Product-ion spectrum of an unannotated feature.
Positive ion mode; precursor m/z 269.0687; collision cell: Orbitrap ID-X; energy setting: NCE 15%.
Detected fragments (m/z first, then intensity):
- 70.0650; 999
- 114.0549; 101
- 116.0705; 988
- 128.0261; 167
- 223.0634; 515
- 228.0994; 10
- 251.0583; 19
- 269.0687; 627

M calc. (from [M+H]+): 269.0687 - 1.0073 = 268.0614 Da
Formula: C12H13ClN2O3, -0.2 ppm, RDBE 7 (one of 16 candidates at 5 ppm).
Interpretation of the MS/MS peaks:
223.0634 C11H12ClN2O+, loss of formic acid (or H2O + CO) (CH2O2)
128.0261 C6H7ClN+, loss of C6H7NO3
116.0705 C5H10NO2+, loss of C7H4ClNO
114.0549 C5H8NO2+, loss of C7H6ClNO
70.0650 C4H8N+, loss of C8H6ClNO3; pyrrolinium (proline/pyrrolidine immonium)
Portions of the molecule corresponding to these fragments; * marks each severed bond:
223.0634 *C1CCCN1C(=O)Nc1cccc(Cl)c1
128.0261 *Nc1cccc(Cl)c1
116.0705 *N1CCCC1C(=O)O
114.0549 *N1CCCC1C(=O)O
Formula C12H13ClN2O3 - structure O=C(O)C1CCCN1C(=O)Nc1cccc(Cl)c1.
